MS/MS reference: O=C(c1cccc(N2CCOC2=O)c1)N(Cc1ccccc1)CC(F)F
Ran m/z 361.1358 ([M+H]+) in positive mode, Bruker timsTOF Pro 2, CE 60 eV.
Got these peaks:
m/e: 91.054 99.001 126.037 226.074
I: 100.0 7.9 14.2 15.1
annotation: [C7H7+] - - -
CCS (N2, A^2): 190.7
